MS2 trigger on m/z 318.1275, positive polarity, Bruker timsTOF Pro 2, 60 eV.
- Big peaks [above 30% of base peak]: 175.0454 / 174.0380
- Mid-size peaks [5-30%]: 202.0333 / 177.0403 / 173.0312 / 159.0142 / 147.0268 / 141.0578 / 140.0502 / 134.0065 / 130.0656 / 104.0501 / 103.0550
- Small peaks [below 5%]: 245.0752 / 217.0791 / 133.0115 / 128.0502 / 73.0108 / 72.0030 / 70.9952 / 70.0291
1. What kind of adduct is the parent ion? [M+H]+
2. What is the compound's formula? C16H19N3O2S
3. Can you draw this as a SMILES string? CCNC(=O)C(C)NC(=O)c1ccc(-c2nc(C)cs2)cc1
